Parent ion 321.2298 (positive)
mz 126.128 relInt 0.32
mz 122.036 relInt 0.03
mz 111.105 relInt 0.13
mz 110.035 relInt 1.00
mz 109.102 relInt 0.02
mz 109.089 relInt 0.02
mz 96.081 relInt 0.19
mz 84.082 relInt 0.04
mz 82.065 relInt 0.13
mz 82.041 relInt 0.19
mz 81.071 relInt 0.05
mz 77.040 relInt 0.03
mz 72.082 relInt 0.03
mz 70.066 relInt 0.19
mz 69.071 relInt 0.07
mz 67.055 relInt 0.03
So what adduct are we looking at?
[M+H]+
Formula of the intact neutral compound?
C17H28N4O2
What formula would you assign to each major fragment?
126.128 C8H16N+, 110.035 C4H4N3O+, 82.041 C3H4N3+
How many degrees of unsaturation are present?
6
2D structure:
CC(C1CC1)n1cc(NC(=O)N2CC(C)(C)OC(C)(C)C2)cn1
What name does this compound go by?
N-[1-(1-cyclopropylethyl)-1H-pyrazol-4-yl]-2,2,6,6-tetramethylmorpholine-4-carboxamide
MS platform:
Bruker timsTOF Pro 2
Which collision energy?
60 eV
Collision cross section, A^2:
190.2
